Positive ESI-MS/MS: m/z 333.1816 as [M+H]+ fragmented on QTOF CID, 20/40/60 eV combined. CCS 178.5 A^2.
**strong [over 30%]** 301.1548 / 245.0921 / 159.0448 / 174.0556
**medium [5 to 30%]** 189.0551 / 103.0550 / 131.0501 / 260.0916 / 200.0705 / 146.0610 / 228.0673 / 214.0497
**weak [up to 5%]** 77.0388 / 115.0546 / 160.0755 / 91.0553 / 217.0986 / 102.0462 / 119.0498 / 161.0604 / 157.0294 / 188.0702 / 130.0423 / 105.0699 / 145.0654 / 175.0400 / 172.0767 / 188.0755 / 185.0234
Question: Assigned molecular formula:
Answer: C18H24N2O4
Question: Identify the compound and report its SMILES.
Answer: COCc1c(C(=O)N(C)CC(=O)NC(C)(C)C)oc2ccccc12
